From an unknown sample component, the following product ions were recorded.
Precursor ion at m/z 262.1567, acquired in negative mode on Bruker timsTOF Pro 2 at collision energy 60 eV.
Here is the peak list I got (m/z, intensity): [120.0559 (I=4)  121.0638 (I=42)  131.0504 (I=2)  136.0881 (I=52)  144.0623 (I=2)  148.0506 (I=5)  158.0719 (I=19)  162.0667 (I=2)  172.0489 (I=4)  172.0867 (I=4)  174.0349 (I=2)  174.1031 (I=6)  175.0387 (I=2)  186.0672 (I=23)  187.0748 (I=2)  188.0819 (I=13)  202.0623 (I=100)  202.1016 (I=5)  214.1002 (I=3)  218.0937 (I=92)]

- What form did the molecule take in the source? [M-H]-
- Molecular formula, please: C14H21N3O2
- Present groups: amide, methoxy, pyrimidine
- Inferred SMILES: c1(NC(=O)C2(COC)CCC2)cnc(C(C)C)nc1
- Identified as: 1-(methoxymethyl)-N-[2-(propan-2-yl)pyrimidin-5-yl]cyclobutane-1-carboxamide
